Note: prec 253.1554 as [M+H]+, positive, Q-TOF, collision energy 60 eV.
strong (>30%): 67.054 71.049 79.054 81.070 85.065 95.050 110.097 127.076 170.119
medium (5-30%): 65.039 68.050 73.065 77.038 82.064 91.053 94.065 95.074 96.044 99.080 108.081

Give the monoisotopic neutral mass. 252.1474
Parent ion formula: C13H21N2O3+
Fragment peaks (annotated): 127.076 C7H11O2+, 81.070 C6H9+, 67.054 C5H7+
Formula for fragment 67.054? C5H7+
Precursor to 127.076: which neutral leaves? C6H10N2O
What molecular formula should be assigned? C13H20N2O3
Sum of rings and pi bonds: 5
Functional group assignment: ester; methoxy; tertiary amine; piperidine
Output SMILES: COC(=O)C1CCN(Cc2ncc(C)o2)CC1C
